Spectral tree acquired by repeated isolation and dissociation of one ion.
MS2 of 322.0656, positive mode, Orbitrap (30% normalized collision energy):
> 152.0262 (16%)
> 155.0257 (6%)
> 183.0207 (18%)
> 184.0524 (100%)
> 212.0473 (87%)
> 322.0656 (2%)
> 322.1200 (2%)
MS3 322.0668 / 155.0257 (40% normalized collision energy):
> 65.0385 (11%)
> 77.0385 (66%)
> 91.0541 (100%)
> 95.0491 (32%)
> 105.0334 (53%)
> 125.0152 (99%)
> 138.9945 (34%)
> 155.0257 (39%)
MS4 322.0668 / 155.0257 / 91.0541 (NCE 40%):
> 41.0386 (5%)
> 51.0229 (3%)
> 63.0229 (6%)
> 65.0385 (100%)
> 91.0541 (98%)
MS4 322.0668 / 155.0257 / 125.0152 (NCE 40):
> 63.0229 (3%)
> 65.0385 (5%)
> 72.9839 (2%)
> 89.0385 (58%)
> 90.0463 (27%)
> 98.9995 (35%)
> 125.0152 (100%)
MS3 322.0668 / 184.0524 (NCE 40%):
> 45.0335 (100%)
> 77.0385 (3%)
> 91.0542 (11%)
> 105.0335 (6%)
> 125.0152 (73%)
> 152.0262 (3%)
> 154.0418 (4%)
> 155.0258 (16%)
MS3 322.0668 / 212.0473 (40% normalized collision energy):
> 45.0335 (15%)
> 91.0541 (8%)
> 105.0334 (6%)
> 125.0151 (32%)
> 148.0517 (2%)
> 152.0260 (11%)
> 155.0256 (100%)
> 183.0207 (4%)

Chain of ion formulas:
C16H17ClNO2S+, minus C8H9NOS gives C8H8ClO+, minus CHClO gives C7H7+
C16H17ClNO2S+, minus C8H9NOS gives C8H8ClO+, minus CH2O gives C7H6Cl+
C16H17ClNO2S+, minus C7H6OS gives C9H11ClNO+
C16H17ClNO2S+, minus C6H6S gives C10H11ClNO2+
PRECURSOR_TYPE: [M+H]+. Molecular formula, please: C16H16ClNO2S. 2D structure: COC(=O)C(c1ccccc1Cl)N1CCc2ccsc2C1.
